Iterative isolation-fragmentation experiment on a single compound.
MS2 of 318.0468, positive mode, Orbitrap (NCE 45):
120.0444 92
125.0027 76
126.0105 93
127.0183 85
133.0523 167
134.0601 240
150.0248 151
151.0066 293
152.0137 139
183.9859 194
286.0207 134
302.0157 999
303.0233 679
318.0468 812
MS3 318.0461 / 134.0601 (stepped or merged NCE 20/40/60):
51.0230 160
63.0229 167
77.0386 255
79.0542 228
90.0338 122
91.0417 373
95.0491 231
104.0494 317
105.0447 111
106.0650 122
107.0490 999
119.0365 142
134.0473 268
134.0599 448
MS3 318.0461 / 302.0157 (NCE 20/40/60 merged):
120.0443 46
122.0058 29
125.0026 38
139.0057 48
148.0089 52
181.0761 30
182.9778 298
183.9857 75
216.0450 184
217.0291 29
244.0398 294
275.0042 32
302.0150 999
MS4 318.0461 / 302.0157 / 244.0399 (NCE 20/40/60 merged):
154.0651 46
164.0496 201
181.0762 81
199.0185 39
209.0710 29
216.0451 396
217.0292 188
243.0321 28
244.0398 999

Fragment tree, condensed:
C15H13ClN3OS+, minus CH4 gives C14H9ClN3OS+
- Precursor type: [M+H]+
- Which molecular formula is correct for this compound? C15H12ClN3OS
- Canonical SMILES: COc1ccccc1-c1n[nH]c(=S)n1-c1ccc(Cl)cc1
